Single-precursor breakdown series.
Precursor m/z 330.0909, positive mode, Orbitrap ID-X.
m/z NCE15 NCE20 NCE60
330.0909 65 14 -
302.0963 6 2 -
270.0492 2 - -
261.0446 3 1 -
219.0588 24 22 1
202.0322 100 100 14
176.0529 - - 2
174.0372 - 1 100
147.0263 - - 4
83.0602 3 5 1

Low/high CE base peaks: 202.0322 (C11H8NOS+) / 174.0372 (C10H8NS+).
Adduct: [M+H]+
Fragments: 219.0588 C11H11N2OS+, 202.0322 C11H8NOS+, 174.0372 C10H8NS+
Formula: C16H15N3O3S
Smiles: Cc1csc(-c2cccc(C(=O)NC3CCC(=O)NC3=O)c2)n1
